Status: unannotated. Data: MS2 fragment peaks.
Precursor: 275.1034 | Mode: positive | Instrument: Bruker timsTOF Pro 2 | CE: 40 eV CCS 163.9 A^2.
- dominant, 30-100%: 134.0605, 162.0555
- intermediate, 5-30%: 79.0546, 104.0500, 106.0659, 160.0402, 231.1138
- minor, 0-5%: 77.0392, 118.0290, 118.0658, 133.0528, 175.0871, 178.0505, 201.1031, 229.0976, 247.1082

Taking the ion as [M+H]+, the neutral mass is 275.1034 - 1.0073 = 274.0961 Da.
Within 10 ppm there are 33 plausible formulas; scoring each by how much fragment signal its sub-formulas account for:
C7H20ClN4O3P -0.1 ppm, 82%
C14H14N2O4 +2.8 ppm, 100%
C9H15ClN6O2 +5.9 ppm, 63%
C8H15N6O3P +6.6 ppm, 100%
Fragment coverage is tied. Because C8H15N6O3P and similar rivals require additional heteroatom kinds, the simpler C14H14N2O4 is chosen (+2.8 ppm; RDBE 9).
Peak-by-peak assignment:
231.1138 C13H15N2O2+, loss of carbon dioxide (CO2)
201.1031 C12H13N2O+, loss of C2H2O3
175.0871 C10H11N2O+, loss of C4H4O3
162.0555 C9H8NO2+, loss of C5H7NO2
160.0402 C9H6NO2+, loss of C5H9NO2
134.0605 C8H8NO+, loss of C6H7NO3
133.0528 C8H7NO+, loss of C6H8NO3
106.0659 C7H8N+, loss of C7H7NO4
104.0500 C7H6N+, loss of C7H9NO4
Cleavage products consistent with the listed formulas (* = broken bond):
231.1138 *C1CCCN1C(=O)c1cc2nc(C)ccc2o1
162.0555 *C(=O)c1cc2nc(C)ccc2o1
160.0402 *C(=O)c1cc2nc(C)ccc2o1
134.0605 *c1cc2nc(C)ccc2o1
All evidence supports C14H14N2O4 with the connectivity Cc1ccc2oc(C(=O)N3CCCC3C(=O)O)cc2n1.
